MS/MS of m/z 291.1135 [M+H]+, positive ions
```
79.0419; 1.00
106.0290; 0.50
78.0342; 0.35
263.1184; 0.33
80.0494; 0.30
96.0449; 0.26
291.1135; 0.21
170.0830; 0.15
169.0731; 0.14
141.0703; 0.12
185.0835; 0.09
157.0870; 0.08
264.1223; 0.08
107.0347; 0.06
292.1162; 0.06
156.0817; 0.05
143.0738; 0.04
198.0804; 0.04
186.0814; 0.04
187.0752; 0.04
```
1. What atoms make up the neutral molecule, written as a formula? C18H14N2O2
2. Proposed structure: c1cc(C(=O)Nc2cccc(Oc3ccccc3)c2)ccn1
3. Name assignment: N-(3-phenoxyphenyl)pyridine-4-carboxamide
4. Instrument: Bruker timsTOF Pro 2
5. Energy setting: 40 eV
6. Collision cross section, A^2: 173.1
